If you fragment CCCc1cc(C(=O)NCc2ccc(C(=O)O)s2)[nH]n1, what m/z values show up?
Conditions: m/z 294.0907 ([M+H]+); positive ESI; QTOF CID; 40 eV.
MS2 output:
[85.012,0.05]
[97.011,0.15]
[113.006,0.40]
[137.072,0.19]
[141.001,1.00]
CCS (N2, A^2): 174.2
